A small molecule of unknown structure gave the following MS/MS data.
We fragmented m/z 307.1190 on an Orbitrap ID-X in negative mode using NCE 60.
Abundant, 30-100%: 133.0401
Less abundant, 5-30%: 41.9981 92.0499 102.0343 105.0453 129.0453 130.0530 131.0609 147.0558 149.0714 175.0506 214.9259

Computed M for [M-H]-: 307.1190 + 1.0073 = 308.1263
Mass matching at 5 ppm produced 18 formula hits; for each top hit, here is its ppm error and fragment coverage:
C10H13FN10O +1.6 ppm, 84%
C17H16N4O2 -3.4 ppm, 96%
C8H18FN8O2P -3.8 ppm, 90%
C17H16N4O2 was retained as the molecular formula: -3.4 ppm, RDBE 12, best fragment agreement.
Fragments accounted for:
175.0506 C9H7N2O2-, loss of C8H8N2
133.0401 C7H5N2O-, loss of C10H10N2O
131.0609 C8H7N2-, loss of C9H8N2O2
105.0453 C6H5N2-, loss of C11H10N2O2
102.0343 C7H4N-, loss of C10H11N3O2
Interpreted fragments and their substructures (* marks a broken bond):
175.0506 *C(=O)Nc1ccc(NC(C)=O)cc1
131.0609 *c1cccc2ncn(C)c12
105.0453 *Nc1ccc(N*)cc1
In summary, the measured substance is CC(=O)Nc1ccc(NC(=O)c2cccc3ncn(C)c23)cc1, of composition C17H16N4O2.
